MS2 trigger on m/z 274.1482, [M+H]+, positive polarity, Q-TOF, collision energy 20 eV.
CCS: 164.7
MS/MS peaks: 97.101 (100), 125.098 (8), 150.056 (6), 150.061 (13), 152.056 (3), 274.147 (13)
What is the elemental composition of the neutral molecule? C13H23NO3S. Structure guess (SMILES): O=C(NC1CCCS(=O)(=O)C1)C1CCCCCC1.
